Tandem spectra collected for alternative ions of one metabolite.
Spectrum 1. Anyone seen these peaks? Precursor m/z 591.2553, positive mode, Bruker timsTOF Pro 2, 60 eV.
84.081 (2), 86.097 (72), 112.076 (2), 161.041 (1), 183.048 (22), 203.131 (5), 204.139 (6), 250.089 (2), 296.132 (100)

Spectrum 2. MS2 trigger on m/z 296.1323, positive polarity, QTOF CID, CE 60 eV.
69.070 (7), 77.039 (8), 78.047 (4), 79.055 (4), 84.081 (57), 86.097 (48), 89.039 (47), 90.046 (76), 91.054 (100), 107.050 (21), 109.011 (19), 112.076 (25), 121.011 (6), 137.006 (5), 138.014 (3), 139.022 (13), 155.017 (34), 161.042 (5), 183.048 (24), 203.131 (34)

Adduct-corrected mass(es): 295.1240 from 591.2553 as [2M+H]+, 295.1250 from 296.1323 as [M+H]+.
Formula	C15H21NO3S
Fragments	from the [2M+H]+ precursor, 296.132 C15H22NO3S+; 204.139 C13H18NO+; 203.131 C13H17NO+; 183.048 C9H11O2S+; 86.097 C5H12N+
Smiles	CCS(=O)(=O)c1cccc(CC(=O)N2CCCCC2)c1
Name	2-[3-(ethanesulfonyl)phenyl]-1-(piperidin-1-yl)ethan-1-one
